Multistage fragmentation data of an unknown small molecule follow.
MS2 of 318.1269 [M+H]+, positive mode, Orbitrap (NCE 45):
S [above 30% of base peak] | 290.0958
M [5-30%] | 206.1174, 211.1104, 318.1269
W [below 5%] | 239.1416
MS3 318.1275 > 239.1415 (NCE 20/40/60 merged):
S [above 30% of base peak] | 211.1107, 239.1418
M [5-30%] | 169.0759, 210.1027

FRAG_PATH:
C16H20N3O2S+ -(CH3O2S)-> C15H17N3+
Q: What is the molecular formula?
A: C16H19N3O2S
Q: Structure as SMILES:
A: Cc1nc(Nc2ccc(S(C)(=O)=O)cc2)cc(C2CCC2)n1
